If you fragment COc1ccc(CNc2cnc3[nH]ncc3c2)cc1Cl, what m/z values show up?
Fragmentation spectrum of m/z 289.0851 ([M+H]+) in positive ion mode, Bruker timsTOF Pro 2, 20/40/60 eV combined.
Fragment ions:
M/Z	Relative	assignment
77.0392	18	C6H5+
80.0375	4
105.0340	12	C7H5O+
107.0483	22	C7H7O+
120.0563	2	C6H6N3+
134.0592	36	C8H8NO+
147.0670	25	C7H7N4+
155.0263	88	C8H8ClO+
289.0856	100	C14H14ClN4O+
CCS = 172.5
